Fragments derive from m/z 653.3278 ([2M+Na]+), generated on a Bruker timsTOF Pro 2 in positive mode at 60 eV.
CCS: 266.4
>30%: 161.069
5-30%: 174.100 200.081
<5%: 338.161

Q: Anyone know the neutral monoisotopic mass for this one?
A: 315.1695
Q: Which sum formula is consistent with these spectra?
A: C16H21N5O2
Q: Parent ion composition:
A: C32H42N10NaO4+
Q: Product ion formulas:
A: 200.081 C9H11N3NaO+; 174.100 C8H13N3Na+; 161.069 C7H10N2NaO+
Q: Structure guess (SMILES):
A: O=C(NCc1cc(C2CC2)n(C)n1)Nc1nc(C)ccc1OC
